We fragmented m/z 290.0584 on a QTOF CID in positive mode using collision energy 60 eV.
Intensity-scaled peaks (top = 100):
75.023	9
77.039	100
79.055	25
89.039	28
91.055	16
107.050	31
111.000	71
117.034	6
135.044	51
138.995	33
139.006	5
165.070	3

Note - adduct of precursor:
[M+H]+
MolecularFormula:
C15H12ClNO3
What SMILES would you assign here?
O=C(O)c1cccc(CNC(=O)c2ccc(Cl)cc2)c1
